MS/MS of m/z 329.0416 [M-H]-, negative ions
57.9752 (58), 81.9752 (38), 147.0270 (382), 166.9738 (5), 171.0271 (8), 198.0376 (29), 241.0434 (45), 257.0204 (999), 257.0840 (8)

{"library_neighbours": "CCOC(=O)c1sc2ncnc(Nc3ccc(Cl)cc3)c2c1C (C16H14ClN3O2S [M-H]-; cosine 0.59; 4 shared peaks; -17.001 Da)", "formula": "C16H14N2O2S2", "fragments": "257.0204 C13H9N2S2-", "class": "Thienopyrimidines", "smiles": "Cc1ccc(-c2csc3ncnc(SCCC(=O)O)c23)cc1", "name": "TTP 22", "instrument": "Orbitrap ID-X", "collision_energy": "NCE 15/20/60 merged"}
